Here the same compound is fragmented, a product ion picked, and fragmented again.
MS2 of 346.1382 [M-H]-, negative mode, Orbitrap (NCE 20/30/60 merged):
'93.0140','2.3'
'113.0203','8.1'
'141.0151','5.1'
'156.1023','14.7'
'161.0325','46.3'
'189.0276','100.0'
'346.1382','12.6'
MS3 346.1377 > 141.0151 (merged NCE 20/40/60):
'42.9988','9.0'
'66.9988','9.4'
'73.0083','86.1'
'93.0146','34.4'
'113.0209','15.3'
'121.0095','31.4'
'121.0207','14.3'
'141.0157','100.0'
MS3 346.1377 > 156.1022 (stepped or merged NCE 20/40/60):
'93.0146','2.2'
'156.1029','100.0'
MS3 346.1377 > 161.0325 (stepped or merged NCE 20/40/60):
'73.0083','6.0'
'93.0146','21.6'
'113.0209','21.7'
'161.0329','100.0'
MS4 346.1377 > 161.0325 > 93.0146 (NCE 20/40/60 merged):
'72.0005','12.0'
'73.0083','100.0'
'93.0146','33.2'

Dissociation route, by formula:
C15H19F3N3O3- -(C7H5F3N2O)-> C8H14NO2-
C15H19F3N3O3- -(C9H15NO3)-> C6H4F3N2-
Molecular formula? C15H20F3N3O3
Deduced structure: Cn1nc(C(F)(F)F)cc1CC(=O)N1CCCC(CCC(=O)O)C1
